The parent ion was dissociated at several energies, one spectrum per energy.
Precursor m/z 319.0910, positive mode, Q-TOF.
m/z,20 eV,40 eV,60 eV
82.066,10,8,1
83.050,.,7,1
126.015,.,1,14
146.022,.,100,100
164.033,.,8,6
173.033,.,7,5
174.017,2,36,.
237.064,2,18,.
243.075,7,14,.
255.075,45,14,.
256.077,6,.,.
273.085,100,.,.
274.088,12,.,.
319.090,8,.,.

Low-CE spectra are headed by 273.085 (C12H12F3N2O2+); high-CE spectra are headed by 146.022 (C6H3F3N+).
Q: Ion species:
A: [M+H]+
Q: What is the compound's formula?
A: C13H13F3N2O4
Q: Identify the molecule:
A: 4-[5-(trifluoromethyl)pyridine-2-amido]oxane-4-carboxylic acid
Q: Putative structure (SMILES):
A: O=C(NC1(C(=O)O)CCOCC1)c1ccc(C(F)(F)F)cn1
